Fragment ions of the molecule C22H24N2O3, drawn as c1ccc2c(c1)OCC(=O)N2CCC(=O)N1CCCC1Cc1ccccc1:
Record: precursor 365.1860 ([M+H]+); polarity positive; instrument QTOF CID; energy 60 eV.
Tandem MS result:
Dominant: 134.0605 [C8H8NO+]
Intermediate: 107.0497 [C7H7O+]	91.0549 [C7H7+]	77.0390 [C6H5+]	162.0556 [C9H8NO2+]	79.0544 [C6H7+]	106.0655 [C7H8N+]
Minor: 150.0556 [C8H8NO2+]	117.0705 [C9H9+]	162.1285 [C11H16N+]	145.1017 [C11H13+]
Collision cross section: 182.3
